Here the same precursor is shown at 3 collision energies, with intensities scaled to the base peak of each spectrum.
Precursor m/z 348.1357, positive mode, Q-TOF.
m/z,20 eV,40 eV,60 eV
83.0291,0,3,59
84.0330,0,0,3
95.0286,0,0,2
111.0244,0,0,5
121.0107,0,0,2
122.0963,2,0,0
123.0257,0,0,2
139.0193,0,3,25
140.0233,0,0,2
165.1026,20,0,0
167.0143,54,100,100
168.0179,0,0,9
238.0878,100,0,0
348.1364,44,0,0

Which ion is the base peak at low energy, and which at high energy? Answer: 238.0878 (C12H13FNO3+) and 167.0143 (C8H4FO3+), respectively.
What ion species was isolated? [M+H]+
Main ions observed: 238.0878 C12H13FNO3+, 167.0143 C8H4FO3+, 165.1026 C9H13N2O+, 139.0193 C7H4FO2+
What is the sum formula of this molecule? C17H18FN3O4
Structural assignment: CC(C)C(NC(=O)c1ccc(C(=O)O)cc1F)c1nc(C2CC2)no1
